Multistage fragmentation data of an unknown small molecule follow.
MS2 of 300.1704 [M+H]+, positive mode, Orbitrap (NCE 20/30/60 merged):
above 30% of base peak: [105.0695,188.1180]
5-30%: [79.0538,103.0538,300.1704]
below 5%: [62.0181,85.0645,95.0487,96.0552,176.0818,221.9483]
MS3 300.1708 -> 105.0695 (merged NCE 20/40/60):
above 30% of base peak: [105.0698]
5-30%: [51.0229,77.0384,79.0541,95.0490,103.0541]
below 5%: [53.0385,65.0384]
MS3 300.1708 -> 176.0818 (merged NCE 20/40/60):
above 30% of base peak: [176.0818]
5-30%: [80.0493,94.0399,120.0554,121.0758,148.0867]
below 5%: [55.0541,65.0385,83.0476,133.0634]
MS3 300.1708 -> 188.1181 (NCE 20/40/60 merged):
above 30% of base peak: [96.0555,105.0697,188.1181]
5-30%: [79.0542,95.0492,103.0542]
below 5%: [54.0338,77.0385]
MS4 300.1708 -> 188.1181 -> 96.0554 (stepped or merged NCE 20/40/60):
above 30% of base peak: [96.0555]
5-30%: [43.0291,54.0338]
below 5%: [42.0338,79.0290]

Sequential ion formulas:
C17H22N3O2+ -(C9H13N3O2)-> C8H9+
C17H22N3O2+ -(C8H12O)-> C9H10N3O+
C17H22N3O2+ -(C6H8O2)-> C11H14N3+ -(C7H8)-> C4H6N3+
Formula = C17H21N3O2
Smiles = Cc1cccc(Cn2nccc2NC(=O)C2CCOCC2)c1
